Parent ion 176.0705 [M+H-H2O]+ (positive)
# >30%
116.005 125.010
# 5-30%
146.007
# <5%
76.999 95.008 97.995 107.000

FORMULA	C10H11NO3
RDBE	6
INSTRUMENT	Orbitrap ID-X
COLLISION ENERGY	NCE 20
